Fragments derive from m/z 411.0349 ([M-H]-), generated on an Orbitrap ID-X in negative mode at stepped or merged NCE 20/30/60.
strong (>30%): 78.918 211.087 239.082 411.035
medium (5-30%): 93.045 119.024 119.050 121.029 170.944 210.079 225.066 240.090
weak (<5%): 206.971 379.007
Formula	C20H17BrN2O3
Smiles	COc1ccc(C(=O)Nc2cccnc2)cc1COc1ccccc1Br
